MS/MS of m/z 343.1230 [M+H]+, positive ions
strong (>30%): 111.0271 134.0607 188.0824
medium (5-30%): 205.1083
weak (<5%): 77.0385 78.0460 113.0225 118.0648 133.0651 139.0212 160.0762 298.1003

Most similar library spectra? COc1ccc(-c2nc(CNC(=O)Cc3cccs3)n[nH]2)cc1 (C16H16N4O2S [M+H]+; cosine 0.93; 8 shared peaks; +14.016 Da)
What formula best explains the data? C17H18N4O2S
What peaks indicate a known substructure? 77.0385 = phenyl
SMILES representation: c1cc(C)sc1CC(=O)NCc1n[nH]c(-c2ccc(OC)cc2)n1
Best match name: N-{[5-(4-methoxyphenyl)-1H-1,2,4-triazol-3-yl]methyl}-2-(5-methylthiophen-2-yl)acetamide
Instrument: Bruker timsTOF Pro 2
Which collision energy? 40 eV
Collision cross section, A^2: 186.7
